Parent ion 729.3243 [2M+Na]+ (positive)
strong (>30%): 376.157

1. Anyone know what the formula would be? C18H27NO4S
2. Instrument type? Bruker timsTOF Pro 2
3. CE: 20 eV
4. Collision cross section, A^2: 250.1
